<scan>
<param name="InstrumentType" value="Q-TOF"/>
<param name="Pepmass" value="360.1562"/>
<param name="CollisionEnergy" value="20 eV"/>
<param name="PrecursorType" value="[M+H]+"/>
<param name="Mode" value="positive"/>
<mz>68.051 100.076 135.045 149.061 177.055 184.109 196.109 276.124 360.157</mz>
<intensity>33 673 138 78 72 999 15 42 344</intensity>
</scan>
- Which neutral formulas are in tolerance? C14H17F4N7 (+2.1 ppm), C18H21N3O5 (+2.2 ppm), C12H22N7O4P (+5.1 ppm); 67 CHNOPSFCl formulas within 10 ppm
- What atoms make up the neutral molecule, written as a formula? C18H21N3O5
- Formula, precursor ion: C18H22N3O5+
- RDBE: 10
- Canonical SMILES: COC1CC(c2nc(C)no2)N(C(=O)CCc2cccc3c2OCO3)C1
